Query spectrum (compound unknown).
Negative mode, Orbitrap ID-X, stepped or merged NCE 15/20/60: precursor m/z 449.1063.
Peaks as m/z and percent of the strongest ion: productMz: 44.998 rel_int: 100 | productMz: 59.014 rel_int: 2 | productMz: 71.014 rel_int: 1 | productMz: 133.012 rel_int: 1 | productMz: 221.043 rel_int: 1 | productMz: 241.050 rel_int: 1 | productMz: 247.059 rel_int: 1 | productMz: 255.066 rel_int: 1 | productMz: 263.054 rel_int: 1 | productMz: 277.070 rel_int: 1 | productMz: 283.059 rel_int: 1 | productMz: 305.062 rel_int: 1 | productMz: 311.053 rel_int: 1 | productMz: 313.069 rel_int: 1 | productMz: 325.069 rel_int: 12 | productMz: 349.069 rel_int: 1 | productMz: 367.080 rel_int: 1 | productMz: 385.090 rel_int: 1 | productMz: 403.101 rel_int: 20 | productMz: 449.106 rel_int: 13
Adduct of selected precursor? [M+HCOO]-. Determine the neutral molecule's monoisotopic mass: 404.1094. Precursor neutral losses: CH2O2 (formic acid from the adduct) to 403.101. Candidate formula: C21H21FO5S. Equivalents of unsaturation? 11. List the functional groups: alcohol; benzene ring; thiophene; aryl fluoride. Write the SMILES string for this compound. OCC1OC(c2ccc(F)c(Cc3cc4ccccc4s3)c2)C(O)C(O)C1O. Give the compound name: Ipragliflozin.
